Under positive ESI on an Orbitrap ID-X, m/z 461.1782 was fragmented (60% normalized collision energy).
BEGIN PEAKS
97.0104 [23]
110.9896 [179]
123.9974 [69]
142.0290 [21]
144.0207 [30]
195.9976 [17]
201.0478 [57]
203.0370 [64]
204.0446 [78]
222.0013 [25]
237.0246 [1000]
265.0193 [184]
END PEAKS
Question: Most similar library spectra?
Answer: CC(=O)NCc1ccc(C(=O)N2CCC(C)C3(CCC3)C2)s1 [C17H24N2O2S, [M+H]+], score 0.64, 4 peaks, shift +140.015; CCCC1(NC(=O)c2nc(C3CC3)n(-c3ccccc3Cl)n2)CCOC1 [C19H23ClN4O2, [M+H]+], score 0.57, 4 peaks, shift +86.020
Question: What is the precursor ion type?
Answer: [M+H]+
Question: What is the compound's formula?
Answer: C23H29ClN4O2S
Question: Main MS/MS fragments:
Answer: 265.0193 C12H10ClN2OS+; 237.0246 C11H10ClN2S+; 201.0478 C11H9N2S+; 110.9896 C5H3OS+
Question: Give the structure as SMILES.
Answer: Cc1ncc(Cl)cc1NCc1ccc(C(=O)NC(CC2CCCC2)C(=O)NC2CC2)s1
